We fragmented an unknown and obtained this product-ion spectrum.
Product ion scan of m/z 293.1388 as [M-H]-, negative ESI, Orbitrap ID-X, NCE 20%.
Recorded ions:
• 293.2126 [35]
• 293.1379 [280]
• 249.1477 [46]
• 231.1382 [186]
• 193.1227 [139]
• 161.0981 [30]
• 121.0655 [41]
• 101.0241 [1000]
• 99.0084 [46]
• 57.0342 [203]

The [M-H]- assignment implies a neutral mass of 293.1388 + 1.0073 = 294.1461 Da.
Mass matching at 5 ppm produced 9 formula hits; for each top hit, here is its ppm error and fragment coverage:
C10H23N4O4P +1.3 ppm, 87%
C14H24F2O2S -1.5 ppm, 86%
C16H22O5 -2.2 ppm, 96%
C9H19FN6O4 +3.0 ppm, 89%
Fragment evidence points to C16H22O5; deviation -2.2 ppm, 6 rings plus double bonds.
MS2 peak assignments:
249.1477 C15H21O3-, loss of carbon dioxide (CO2)
231.1382 C15H19O2-, loss of CH2O3
193.1227 C12H17O2-, loss of C4H4O3
121.0655 C8H9O-, loss of C8H12O4
101.0241 C4H5O3-, loss of C12H16O2
99.0084 C4H3O3-, loss of C12H18O2
57.0342 C3H5O-, loss of C13H16O4
Likely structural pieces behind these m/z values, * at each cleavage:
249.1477 *C=CC(O)C1CC(=O)CC1C=CCCCC(C)=O
231.1382 *C=CC(*)C1CC(=O)CC1C=CCCCC(C)=O
193.1227 *C1CC(=O)CC1C=CCCCC(C)=O
121.0655 *CC=CC1CC(=O)CC1*
NP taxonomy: Fatty acids; Eicosanoids
Where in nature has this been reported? Mallotus nudiflorus, Cylindrocarpon obtusisporum
The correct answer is (E)-4-hydroxy-4-[4-oxo-2-[(E)-6-oxohept-1-enyl]cyclopentyl]but-2-enoic acid, C16H22O5, SMILES CC(=O)CCCC=CC1CC(=O)CC1C(O)C=CC(=O)O.
